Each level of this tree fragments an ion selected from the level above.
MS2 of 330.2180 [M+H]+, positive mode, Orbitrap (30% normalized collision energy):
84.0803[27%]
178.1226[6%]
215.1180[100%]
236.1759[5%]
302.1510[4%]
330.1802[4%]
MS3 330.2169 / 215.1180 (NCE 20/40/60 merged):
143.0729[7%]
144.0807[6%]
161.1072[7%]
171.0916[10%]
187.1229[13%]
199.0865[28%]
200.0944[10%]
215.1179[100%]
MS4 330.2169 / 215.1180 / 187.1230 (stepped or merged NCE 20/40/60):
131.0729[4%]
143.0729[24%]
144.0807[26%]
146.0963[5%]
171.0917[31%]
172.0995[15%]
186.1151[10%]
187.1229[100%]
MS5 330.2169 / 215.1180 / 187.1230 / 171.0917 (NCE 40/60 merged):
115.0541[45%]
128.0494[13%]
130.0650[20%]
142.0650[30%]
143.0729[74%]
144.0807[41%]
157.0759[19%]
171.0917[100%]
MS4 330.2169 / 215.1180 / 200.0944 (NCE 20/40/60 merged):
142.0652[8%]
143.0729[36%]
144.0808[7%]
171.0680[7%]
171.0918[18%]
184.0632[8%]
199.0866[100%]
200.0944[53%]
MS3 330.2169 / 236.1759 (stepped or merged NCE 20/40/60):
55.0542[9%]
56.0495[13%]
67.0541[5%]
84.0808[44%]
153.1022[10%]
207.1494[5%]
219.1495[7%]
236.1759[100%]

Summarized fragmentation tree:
C19H28N3O2+, minus C6H13NO gives C13H15N2O+, minus CO gives C12H15N2+, minus CH4 gives C11H11N2+
C19H28N3O2+, minus C6H13NO gives C13H15N2O+, minus CH3 gives C12H12N2O+
Question: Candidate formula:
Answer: C19H27N3O2
Question: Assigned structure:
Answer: Cc1[nH]c2ccc(N(C)C)cc2c(=O)c1CN1CC(C)OC(C)C1
